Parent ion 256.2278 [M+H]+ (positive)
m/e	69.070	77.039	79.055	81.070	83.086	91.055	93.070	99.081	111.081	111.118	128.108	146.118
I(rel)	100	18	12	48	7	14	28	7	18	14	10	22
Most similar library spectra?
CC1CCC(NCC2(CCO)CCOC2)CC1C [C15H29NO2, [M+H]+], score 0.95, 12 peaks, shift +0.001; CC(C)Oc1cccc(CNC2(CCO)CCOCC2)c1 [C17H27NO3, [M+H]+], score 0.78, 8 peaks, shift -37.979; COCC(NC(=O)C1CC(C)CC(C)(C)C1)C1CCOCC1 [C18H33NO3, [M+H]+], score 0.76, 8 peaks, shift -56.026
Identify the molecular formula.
C15H29NO2
Annotated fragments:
146.118 C7H16NO2+; 111.081 C7H11O+; 93.070 C7H9+; 81.070 C6H9+; 69.070 C5H9+
2D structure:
CC1CCCC(NCC2(CCO)CCOC2)C1C
MS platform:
Bruker timsTOF Pro 2
Collision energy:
40 eV
Collision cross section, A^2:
161.4
